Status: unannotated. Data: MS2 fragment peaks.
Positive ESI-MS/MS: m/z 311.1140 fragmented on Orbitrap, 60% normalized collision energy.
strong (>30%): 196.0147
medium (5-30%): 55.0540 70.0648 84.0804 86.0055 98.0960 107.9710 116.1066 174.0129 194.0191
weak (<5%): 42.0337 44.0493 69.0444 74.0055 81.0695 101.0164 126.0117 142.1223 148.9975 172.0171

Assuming [M+H]+, subtracting the adduct gives 311.1140 - 1.0073 = 310.1067 Da for the neutral.
With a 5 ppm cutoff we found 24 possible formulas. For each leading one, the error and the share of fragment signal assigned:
C14H16F2N4S +1.1 ppm, 76%
C9H14N10OS -1.8 ppm, 70%
C11H17F3N4OS -2.6 ppm, 99%
C13H15FN4O4 -3.3 ppm, 78%
C14H19N2O4P -4.9 ppm, 73%
The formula C11H17F3N4OS best accounts for the observed fragments, at -2.6 ppm and RDBE 4.
Identify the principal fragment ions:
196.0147 C5H5F3N3S+, loss of C6H13NO
116.1066 C6H14NO+, loss of C5H4F3N3S
98.0960 C6H12N+, loss of C5H6F3N3OS
70.0648 C4H8N+, loss of C7H10F3N3OS
55.0540 C4H7+, loss of C7H11F3N4OS
Fragment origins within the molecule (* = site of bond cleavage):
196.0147 *CCNc1nc(C(F)(F)F)ns1
116.1066 *N1CCOC(C)(C)C1
55.0540 *CC(*)(C)C
The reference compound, CC1(C)CN(CCNc2nc(C(F)(F)F)ns2)CCO1, has the formula C11H17F3N4OS.
